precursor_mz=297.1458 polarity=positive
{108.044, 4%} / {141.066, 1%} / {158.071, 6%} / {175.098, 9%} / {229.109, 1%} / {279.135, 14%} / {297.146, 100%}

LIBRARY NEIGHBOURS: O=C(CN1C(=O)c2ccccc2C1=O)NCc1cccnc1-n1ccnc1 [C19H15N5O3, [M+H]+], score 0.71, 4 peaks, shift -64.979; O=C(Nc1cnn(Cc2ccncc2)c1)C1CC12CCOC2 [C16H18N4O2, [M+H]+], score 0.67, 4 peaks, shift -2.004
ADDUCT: [M+H]+
NEUTRAL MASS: 296.1386
FORMULA: C15H16N6O
PRECURSOR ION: C15H17N6O+
FRAGMENTS: 279.135 C15H15N6+; 175.098 C9H11N4+; 158.071 C9H8N3+; 108.044 C6H6NO+
NEUTRAL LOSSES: H2O (water) to 279.135
SMILES: CCc1cc(C(=O)NCc2cccnc2-n2ccnc2)n[nH]1
INSTRUMENT: Orbitrap ID-X
COLLISION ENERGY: NCE 20
